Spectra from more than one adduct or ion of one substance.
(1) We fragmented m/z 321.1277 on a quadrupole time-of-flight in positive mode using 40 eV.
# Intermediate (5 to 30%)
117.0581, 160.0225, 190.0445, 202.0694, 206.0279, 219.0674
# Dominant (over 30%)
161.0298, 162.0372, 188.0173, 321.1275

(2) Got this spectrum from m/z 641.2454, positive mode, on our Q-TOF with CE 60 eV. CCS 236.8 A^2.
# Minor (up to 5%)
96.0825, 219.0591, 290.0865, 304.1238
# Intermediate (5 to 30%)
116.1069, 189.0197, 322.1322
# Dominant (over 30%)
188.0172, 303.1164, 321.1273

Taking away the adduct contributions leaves 320.1204 from 321.1277 as [M+H]+, 320.1191 from 641.2454 as [2M+H]+.
FORMULA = C16H20N2O3S
FRAGMENTS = from the [M+H]+ precursor, 206.0279 C10H8NO2S+; 188.0173 C10H6NOS+; 162.0372 C9H8NS+; 161.0298 C9H7NS+; 160.0225 C9H6NS+
SMILES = n1cccc(-c2ccc(C(=O)N(C)CC(C)(CO)CO)s2)c1
NAME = N-[3-hydroxy-2-(hydroxymethyl)-2-methylpropyl]-N-methyl-5-(pyridin-3-yl)thiophene-2-carboxamide
